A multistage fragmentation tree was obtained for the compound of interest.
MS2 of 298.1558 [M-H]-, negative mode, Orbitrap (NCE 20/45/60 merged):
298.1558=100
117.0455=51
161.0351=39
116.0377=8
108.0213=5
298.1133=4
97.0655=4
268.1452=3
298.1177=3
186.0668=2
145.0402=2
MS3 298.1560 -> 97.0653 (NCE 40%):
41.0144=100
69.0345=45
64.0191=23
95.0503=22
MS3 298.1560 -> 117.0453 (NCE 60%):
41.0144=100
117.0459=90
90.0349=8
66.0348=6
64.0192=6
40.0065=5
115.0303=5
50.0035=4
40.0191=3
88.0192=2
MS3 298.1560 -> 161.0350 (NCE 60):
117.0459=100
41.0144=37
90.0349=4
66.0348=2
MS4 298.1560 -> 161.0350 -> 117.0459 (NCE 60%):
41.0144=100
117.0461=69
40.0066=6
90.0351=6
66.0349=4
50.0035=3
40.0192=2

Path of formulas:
C17H20N3O2- -(C11H11N3O)-> C6H9O-
C17H20N3O2- -(C10H15NO2)-> C7H5N2-
1. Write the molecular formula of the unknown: C17H21N3O2
2. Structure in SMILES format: O=C(c1cccc2[nH]cnc12)N1CCOCC2(CCCC2)C1
